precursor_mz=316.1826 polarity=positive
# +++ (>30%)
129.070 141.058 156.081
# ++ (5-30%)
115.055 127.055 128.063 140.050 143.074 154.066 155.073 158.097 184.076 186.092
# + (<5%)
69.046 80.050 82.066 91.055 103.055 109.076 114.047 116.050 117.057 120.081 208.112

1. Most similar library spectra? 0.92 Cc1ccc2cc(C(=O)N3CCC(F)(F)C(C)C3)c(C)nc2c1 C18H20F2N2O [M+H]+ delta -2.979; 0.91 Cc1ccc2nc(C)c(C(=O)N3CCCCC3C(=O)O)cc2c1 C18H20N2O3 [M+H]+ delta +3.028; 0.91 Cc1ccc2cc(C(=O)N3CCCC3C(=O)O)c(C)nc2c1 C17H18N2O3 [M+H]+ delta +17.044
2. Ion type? [M+H]+
3. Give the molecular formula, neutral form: C18H22FN3O
4. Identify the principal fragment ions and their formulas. 186.092 C12H12NO+; 156.081 C11H10N+; 143.074 C7H10FNO+; 141.058 C10H7N+; 129.070 C7H10FO+
5. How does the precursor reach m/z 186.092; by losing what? C6H11FN2
6. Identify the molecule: 3-(6-fluoro-6-methyl-1,4-diazepane-1-carbonyl)-2,7-dimethylquinoline
7. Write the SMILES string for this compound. Cc1ccc2cc(C(=O)N3CCNCC(C)(F)C3)c(C)nc2c1
8. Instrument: Bruker timsTOF Pro 2
9. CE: 60 eV
10. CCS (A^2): 174.2
